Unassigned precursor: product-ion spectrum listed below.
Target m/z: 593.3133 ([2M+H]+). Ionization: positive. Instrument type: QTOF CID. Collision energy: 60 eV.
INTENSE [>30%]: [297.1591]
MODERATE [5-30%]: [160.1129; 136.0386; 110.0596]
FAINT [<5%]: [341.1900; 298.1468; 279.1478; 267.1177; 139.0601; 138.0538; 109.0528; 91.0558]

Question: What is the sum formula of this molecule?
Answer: C18H20N2O2
Question: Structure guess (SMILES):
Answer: Cc1cc(C(=O)N2Cc3ccccc3C(C)(C)C2)cc(O)n1
